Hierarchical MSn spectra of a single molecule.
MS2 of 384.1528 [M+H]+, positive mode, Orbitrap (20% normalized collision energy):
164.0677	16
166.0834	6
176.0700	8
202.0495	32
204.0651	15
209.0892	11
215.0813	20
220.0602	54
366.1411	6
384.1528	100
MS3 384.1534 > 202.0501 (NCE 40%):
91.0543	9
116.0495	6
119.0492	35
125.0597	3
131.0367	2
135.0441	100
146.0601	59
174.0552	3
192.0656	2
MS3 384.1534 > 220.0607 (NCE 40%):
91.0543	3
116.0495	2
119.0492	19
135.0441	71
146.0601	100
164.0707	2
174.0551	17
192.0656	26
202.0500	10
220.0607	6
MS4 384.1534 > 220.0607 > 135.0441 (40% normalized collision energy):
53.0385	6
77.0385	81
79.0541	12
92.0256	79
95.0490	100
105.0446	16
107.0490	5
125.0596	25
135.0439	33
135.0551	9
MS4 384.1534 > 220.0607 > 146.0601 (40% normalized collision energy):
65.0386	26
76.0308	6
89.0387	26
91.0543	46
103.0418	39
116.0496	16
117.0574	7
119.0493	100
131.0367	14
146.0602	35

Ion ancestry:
C18H21F3N3O3+ -(C7H13F3N2)-> C11H8NO3+
Formula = C18H20F3N3O3
Smiles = COc1ccc(-c2ocnc2C(=O)NCC2CCN(CC(F)(F)F)C2)cc1
